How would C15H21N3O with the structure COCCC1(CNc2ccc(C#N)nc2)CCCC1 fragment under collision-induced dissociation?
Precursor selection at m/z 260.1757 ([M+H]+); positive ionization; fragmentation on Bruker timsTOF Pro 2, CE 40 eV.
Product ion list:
{"msms": [[67.0543, 0.185, "C5H7+"], [79.0542, 0.046, "C6H7+"], [81.0699, 0.125, "C6H9+"], [103.0295, 0.059, "C6H3N2+"], [105.0450, 0.057, "C6H5N2+"], [109.1015, 0.076, "C8H13+"], [120.0560, 0.184, "C6H6N3+"], [132.0560, 1.000, "C7H6N3+"]]}
CCS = 167.3
